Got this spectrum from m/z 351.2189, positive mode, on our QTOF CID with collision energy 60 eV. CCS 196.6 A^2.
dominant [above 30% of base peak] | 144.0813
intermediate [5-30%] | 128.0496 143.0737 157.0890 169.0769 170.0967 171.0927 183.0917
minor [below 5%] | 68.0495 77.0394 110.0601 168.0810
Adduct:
[M+H]+
Identify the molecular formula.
C21H26N4O
Putative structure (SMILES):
c1ccc2nc(C)cc(CN3CCN(Cc4c(C)noc4C)CC3)c2c1
Compound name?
4-({4-[(3,5-dimethyl-1,2-oxazol-4-yl)methyl]piperazin-1-yl}methyl)-2-methylquinoline
